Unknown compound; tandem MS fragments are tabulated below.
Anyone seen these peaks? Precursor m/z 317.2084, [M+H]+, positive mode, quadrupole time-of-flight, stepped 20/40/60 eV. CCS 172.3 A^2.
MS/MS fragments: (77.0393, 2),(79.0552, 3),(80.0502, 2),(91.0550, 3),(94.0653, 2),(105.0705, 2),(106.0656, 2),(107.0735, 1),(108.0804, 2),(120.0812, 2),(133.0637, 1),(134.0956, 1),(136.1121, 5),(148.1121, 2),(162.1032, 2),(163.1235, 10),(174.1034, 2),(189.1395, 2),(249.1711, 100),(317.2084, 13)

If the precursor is [M+H]+, then M = 317.2084 - 1.0073 = 316.2011 Da.
Note: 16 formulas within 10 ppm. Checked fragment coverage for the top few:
C16H24N6O -0.1 ppm, 100%
C16H32N2S2 +1.4 ppm, 79%
C13H25FN6O2 -3.7 ppm, 27%
C15H28N2O5 +4.1 ppm, 79%
C16H29FN2OS +8.4 ppm, 96%
Looks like C16H24N6O is the answer: fragments fit, -0.1 ppm, RDBE 8.
Annotated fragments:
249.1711 C13H21N4O+, loss of C3H4N2
163.1235 C10H15N2+, loss of C6H10N4O
136.1121 C9H14N+, loss of C7H11N5O
79.0552 C6H7+, loss of C10H18N6O
Suggested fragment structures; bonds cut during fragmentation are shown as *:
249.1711 *CCN1CC(c2nc(COC)n[nH]2)C(C2CC2)C1
136.1121 *CCN1CC(*)C(C2CC2)C1
Our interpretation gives 5-[(3R,4R)-4-cyclopropyl-1-[2-(1H-imidazol-1-yl)ethyl]pyrrolidin-3-yl]-3-(methoxymethyl)-1H-1,2,4-triazole (C16H24N6O): n1(CCN2CC(c3nc(COC)n[nH]3)C(C3CC3)C2)ccnc1
